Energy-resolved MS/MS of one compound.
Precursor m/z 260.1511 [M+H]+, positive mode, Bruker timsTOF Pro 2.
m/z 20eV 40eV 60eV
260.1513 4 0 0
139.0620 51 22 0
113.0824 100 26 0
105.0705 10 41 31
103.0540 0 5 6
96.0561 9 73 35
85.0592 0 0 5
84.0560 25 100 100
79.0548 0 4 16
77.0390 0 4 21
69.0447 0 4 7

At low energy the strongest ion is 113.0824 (C4H9N4+), but at high energy 84.0560 (C3H6N3+) outgrows it.
FRAGMENTS	139.0620 C5H7N4O+, 113.0824 C4H9N4+, 105.0705 C8H9+, 96.0561 C4H6N3+, 84.0560 C3H6N3+, 79.0548 C6H7+, 77.0390 C6H5+
FORMULA	C13H17N5O
SMILES	c1(C)cccc(CNC(=O)NCc2nncn2C)c1
